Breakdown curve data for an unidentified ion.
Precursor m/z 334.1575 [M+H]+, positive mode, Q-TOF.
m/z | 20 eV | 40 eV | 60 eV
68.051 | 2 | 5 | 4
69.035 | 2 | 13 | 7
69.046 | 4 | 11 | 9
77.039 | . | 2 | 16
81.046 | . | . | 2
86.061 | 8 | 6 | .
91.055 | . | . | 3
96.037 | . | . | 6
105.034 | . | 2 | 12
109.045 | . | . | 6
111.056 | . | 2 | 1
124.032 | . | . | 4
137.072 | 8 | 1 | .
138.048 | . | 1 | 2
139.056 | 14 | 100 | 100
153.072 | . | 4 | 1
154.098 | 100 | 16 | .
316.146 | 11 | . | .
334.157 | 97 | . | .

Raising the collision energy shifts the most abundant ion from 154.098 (C7H12N3O+) to 139.056 (C8H8FO+).
1. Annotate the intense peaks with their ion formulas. 316.146 C17H19FN3O2+, 154.098 C7H12N3O+, 139.056 C8H8FO+, 105.034 C7H5O+, 69.046 C3H5N2+, 69.035 C4H5O+
2. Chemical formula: C17H20FN3O3
3. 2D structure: COc1ccc(CCC(=O)NC2CC(O)C2n2cccn2)cc1F
